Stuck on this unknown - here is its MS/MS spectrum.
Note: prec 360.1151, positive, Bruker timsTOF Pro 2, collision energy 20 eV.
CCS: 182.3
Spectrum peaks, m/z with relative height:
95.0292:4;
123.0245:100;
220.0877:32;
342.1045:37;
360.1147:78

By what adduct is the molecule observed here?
[M+H]+
Write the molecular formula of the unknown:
C21H14FN3O2
Structural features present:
amide; benzene ring; aryl fluoride
Give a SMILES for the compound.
O=C(Nc1ccccc1-c1nc2ccccc2[nH]c1=O)c1cccc(F)c1
